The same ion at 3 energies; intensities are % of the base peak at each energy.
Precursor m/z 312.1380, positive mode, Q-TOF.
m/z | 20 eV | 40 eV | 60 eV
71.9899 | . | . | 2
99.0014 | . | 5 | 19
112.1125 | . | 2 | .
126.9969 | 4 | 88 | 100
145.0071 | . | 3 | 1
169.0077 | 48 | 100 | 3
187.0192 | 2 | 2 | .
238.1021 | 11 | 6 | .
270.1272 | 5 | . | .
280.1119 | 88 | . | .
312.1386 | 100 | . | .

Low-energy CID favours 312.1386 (C14H22N3O3S+), whereas high-energy CID favours 126.9969 (C4H3N2OS+).
1. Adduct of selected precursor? [M+H]+
2. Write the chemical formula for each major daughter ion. 280.1119 C13H18N3O2S+; 238.1021 C11H16N3OS+; 169.0077 C6H5N2O2S+; 126.9969 C4H3N2OS+; 99.0014 C3H3N2S+
3. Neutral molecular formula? C14H21N3O3S
4. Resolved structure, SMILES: C(C)(=O)Nc1nc(C(=O)N2CCCCC(COC)C2)cs1
5. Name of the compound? N-{4-[3-(methoxymethyl)azepane-1-carbonyl]-1,3-thiazol-2-yl}acetamide
